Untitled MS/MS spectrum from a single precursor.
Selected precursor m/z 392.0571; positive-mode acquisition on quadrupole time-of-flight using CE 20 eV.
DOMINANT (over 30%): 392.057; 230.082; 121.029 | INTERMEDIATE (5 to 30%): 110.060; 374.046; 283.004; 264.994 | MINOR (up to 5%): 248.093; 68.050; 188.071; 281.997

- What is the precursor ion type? [M+H]+
- Elemental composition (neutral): C18H15Cl2N3O3
- Which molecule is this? N-(4,5-dichloropyridin-2-yl)-3-[(3,5-dimethyl-1,2-oxazol-4-yl)methoxy]benzamide
- SMILES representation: c1(OCc2c(C)noc2C)cccc(C(=O)Nc2cc(Cl)c(Cl)cn2)c1
